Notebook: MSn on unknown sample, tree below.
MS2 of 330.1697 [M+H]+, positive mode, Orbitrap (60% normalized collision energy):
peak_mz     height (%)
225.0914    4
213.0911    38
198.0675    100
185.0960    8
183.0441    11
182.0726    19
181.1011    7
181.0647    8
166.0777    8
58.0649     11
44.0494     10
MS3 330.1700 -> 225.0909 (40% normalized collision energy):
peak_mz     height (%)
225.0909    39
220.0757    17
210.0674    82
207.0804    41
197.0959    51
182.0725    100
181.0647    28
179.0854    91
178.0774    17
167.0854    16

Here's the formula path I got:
C19H24NO4+ -(C4H11NO2)-> C15H13O2+
{"formula": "C19H23NO4", "class": "Alkaloids and derivatives > Amaryllidaceae alkaloids", "np_class": "Alkaloids > Tyrosine alkaloids > Amarylidaceae alkaloids", "smiles": "COc1ccc2c3c1OC1CC(OC(C)=O)C=CC31CCN(C)C2", "name": "O-Acetylgalanthamine"}
